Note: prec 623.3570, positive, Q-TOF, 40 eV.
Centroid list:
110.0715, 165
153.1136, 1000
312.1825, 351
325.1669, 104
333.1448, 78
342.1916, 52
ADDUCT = [2M+H]+
FORMULA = C17H21N5O
FRAGMENTS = 312.1825 C17H22N5O+; 153.1136 C7H13N4+; 110.0715 C5H8N3+
SMILES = C=C(CNC(=O)N(C)Cc1nnc2n1CCC2)c1ccccc1
